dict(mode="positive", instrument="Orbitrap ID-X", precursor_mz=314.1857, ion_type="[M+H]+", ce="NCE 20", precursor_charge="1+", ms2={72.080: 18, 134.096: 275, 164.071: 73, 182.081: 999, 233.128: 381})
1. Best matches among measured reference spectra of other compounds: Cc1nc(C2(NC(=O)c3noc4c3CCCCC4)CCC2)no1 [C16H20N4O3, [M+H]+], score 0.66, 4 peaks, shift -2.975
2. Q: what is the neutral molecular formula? C18H23N3O2
3. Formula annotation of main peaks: 233.128 C13H17N2O2+; 164.071 C9H10NO2+; 134.096 C9H12N+
4. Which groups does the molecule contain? amide; pyridine; pyrrolidine
5. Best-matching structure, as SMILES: C1CC(c2cccn2C)N(C(=O)c2cc(C)c(CC)[nH]c2=O)C1
